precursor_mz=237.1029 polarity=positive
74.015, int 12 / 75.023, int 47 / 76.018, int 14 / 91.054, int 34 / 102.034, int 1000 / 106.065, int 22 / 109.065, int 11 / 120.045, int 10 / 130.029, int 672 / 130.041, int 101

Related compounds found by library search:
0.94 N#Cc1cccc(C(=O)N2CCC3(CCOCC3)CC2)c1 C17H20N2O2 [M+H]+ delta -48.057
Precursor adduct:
[M+H]+
So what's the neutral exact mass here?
236.0950
Which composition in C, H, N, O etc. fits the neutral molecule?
C15H12N2O
Label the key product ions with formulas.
130.029 C8H4NO+, 102.034 C7H4N+, 91.054 C7H7+, 75.023 C6H3+
Deduced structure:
Cc1ccc(NC(=O)c2cccc(C#N)c2)cc1
MS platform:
Bruker timsTOF Pro 2
Collision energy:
40 eV
CCS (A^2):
159.4
